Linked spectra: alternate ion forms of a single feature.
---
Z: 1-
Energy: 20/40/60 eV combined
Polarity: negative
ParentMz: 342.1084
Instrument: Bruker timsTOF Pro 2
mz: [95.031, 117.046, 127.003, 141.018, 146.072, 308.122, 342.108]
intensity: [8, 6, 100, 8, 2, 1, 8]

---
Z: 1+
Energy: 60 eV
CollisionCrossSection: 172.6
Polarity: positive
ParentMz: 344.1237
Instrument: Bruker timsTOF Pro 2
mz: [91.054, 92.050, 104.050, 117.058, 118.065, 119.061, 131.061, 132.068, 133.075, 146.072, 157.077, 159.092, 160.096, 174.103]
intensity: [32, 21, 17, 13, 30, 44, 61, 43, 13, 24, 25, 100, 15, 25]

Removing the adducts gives 343.1157 from 342.1084 as [M-H]-; 343.1164 from 344.1237 as [M+H]+.
Molecular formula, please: C18H18FN3OS. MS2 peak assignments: from the [M-H]- precursor, 141.018 C7H6FS-; 127.003 C6H4FS-; 117.046 C7H5N2-; 95.031 C6H4F-. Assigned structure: CCn1c(CNC(=O)CSc2ccc(F)cc2)nc2ccccc21.
